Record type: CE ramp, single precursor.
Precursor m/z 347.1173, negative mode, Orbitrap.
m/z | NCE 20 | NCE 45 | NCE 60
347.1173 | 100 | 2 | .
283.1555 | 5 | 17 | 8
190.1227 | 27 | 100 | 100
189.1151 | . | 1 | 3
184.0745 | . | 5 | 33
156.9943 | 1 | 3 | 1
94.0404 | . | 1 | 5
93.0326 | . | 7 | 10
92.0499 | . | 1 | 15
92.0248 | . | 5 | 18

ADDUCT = [M-H]-
FRAGMENTS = 93.0326 C4H3N3-, 92.0499 C6H6N-, 92.0248 C4H2N3-
FORMULA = C16H20N4O3S
SMILES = CCC(C)(C)C(=O)Nc1ccc(S(=O)(=O)Nc2ncccn2)cc1
